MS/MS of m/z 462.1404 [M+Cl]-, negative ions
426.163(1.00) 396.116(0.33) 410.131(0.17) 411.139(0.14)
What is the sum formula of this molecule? C23H23F2N3O3
Write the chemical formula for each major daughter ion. 426.163 C23H22F2N3O3-, 411.139 C22H19F2N3O3-, 410.131 C22H18F2N3O3-, 396.116 C21H16F2N3O3-
DBE: 13
Inferred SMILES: COc1cc2nc(C(=O)N3CCCCC3)cc(Nc3ccc(F)c(F)c3)c2cc1OC
What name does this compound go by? N-(3,4-DIFLUOROPHENYL)-6,7-DIMETHOXY-2-(PIPERIDINE-1-CARBONYL)QUINOLIN-4-AMINE
Instrument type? Orbitrap ID-X
Which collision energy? NCE 15/20/60 merged
